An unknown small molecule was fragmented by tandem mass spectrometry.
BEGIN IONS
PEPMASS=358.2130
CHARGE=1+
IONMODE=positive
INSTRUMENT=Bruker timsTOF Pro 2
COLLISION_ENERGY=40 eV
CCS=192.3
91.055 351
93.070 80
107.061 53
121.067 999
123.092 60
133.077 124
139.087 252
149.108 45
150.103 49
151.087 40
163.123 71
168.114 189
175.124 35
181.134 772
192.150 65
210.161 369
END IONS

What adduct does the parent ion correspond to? [M+H]+
Formula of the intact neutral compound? C20H27N3O3
Deduced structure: COc1ccccc1CC(=O)N1CC(CO)C(c2cnn(C(C)C)c2)C1
